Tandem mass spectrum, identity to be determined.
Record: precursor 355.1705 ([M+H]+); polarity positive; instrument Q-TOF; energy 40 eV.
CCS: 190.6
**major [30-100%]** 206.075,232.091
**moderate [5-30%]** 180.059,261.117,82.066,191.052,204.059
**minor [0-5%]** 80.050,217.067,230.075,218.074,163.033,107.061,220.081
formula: C18H22N6S
name: 2-[2-(4-{6-ethylthieno[2,3-d]pyrimidin-4-yl}piperazin-1-yl)ethyl]pyrazine
smiles: CCc1cc2c(N3CCN(CCc4cnccn4)CC3)ncnc2s1
